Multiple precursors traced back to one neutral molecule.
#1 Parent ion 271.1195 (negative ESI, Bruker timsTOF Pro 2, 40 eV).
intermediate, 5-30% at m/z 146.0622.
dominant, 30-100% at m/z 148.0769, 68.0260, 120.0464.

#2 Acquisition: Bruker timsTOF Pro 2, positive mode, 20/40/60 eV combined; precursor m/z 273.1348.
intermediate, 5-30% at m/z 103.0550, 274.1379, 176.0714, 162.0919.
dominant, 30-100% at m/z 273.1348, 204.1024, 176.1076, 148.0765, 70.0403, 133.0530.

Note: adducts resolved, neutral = 272.1268 from 271.1195 as [M-H]-; 272.1275 from 273.1348 as [M+H]+.
Formula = C14H16N4O2
Fragments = from the [M-H]- precursor, 148.0769 C9H10NO-, 146.0622 C9H8NO-, 120.0464 C7H6NO-, 68.0260 C2H2N3-
Smiles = CC(C(=O)N1CCCc2cccc(O)c21)n1cncn1
